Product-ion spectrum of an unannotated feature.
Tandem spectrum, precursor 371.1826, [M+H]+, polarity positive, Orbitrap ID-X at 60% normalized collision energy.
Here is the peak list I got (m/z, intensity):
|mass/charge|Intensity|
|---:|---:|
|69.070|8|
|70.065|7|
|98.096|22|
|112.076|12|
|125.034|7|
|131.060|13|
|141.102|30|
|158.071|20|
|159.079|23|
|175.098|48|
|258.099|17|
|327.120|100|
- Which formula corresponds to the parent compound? C18H22N6O3
- Connectivity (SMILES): CCC1(CC)NC(=O)N(CC(=O)NCc2ccnc(-n3ccnc3)c2)C1=O
